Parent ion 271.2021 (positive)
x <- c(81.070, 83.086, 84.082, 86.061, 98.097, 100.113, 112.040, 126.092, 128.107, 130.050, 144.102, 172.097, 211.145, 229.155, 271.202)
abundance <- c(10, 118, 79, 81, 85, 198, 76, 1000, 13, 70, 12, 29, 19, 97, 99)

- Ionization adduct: [M+H]+
- Anyone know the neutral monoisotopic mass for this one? 270.1943
- Possible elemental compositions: C14H26N2O3 (+1.8 ppm), C12H23FN6 (-7.4 ppm), C7H23FN8O2 (+7.5 ppm), C14H26F4 (-8.3 ppm)
- Formula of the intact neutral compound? C14H26N2O3
- Peak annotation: 126.092 C7H12NO+, 100.113 C6H14N+, 83.086 C6H11+
- Name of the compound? propan-2-yl 4-[(3-methylpiperidine-1-carbonyl)amino]butanoate
- What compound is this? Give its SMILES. CC1CCCN(C(=O)NCCCC(=O)OC(C)C)C1
- Instrument: Bruker timsTOF Pro 2
- CE: stepped 20/40/60 eV
- CCS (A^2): 170.4
